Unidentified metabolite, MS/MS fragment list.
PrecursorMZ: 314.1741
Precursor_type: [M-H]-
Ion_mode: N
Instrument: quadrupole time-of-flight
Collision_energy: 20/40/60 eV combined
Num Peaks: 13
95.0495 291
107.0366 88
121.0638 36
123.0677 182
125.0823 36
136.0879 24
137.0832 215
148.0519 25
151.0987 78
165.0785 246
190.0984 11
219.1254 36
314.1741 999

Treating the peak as [M-H]- leaves a neutral of 314.1741 + 1.0073 = 315.1814 Da.
Tolerance 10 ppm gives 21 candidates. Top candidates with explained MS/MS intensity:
C12H22FN7O2 -1.7 ppm, 100%
C15H21N7O +2.0 ppm, 100%
C13H26N5O2P -3.3 ppm, 100%
C14H25N3O5 +6.2 ppm, 94%
C12H25N7OS -8.7 ppm, 100%
Parsimony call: C15H21N7O (+2.0 ppm, RDBE 9) beats C12H22FN7O2, which covers the fragments equally but needs more heteroatom kinds.
Diagnostic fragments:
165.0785 C7H9N4O-, loss of C8H11N3
151.0987 C7H11N4-, loss of C8H9N3O
137.0832 C6H9N4-, loss of C9H11N3O
123.0677 C5H7N4-, loss of C10H13N3O
107.0366 C4H3N4-, loss of C11H17N3O
Fragment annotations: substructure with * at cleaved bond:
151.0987 *C1Cn2c(C)nnc2CN1C
123.0677 *N(C)Cc1nnc(C)n1*
Annotated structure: N-[6-(dimethylamino)pyridin-3-yl]-3,7-dimethyl-5H,6H,7H,8H-[1,2,4]triazolo[4,3-a]pyrazine-6-carboxamide (C15H21N7O), n1cc(NC(=O)C2Cn3c(C)nnc3CN2C)ccc1N(C)C
